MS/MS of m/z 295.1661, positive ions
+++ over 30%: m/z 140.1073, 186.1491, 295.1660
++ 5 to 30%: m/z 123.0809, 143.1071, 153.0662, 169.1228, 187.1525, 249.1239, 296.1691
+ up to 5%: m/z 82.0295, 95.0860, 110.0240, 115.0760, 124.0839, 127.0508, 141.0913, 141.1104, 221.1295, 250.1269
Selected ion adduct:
[M+H]+
Based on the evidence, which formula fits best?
C15H22N2O4
Neutral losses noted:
C2H6O (ethanol) to 249.1239
Inferred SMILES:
CCOC(=O)C1CCC(C)N(C(=O)Cc2ccon2)C1C
What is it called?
rac-ethyl (2R,3R,6S)-2,6-dimethyl-1-[2-(1,2-oxazol-3-yl)acetyl]piperidine-3-carboxylate
Which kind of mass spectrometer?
Bruker timsTOF Pro 2
Collision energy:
20 eV
CCS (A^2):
169.7
